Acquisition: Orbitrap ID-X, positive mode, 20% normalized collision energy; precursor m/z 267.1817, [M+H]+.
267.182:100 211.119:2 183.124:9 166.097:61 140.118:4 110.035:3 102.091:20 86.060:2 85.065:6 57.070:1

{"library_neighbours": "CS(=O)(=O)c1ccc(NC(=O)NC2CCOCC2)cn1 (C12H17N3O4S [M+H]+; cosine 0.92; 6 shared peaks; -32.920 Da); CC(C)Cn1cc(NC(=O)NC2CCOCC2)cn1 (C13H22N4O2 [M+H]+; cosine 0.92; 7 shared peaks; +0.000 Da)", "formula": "C13H22N4O2", "fragments": "183.124 C8H15N4O+; 166.097 C8H12N3O+; 140.118 C7H14N3+; 102.091 C5H12NO+; 85.065 C5H9O+", "groups": "urea, pyrazole", "name": "1-(3-methyloxolan-3-yl)-3-[1-(2-methylpropyl)-1H-pyrazol-4-yl]urea", "smiles": "CC(C)Cn1cc(NC(=O)NC2(C)CCOC2)cn1"}
